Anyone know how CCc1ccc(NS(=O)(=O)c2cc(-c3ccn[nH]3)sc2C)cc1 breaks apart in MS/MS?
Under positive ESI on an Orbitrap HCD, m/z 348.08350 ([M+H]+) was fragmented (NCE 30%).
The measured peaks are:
high [>30%] at m/z 121.08823 120.08042 164.04009.
mid [5-30%] at m/z 165.04785 106.06473 163.03233 226.99412 348.08368 93.06957 179.02712 284.12311 181.04312.
